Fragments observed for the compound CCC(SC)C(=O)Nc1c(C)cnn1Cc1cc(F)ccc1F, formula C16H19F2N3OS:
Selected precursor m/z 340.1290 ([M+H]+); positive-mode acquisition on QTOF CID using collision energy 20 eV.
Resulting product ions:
# 30-100%
166.0979 [C8H12N3O+] 340.1302 [C16H20F2N3OS+]
# 5-30%
89.0425 [C4H9S+] 124.0510 [C5H6N3O+] 127.0358 [C7H5F2+] 148.0876 224.0999 [C11H12F2N3+]
# 0-5%
98.0719 [C4H8N3+] 138.1033 213.0936 [C9H15N3OS+] 264.1319 [C14H16F2N3+]
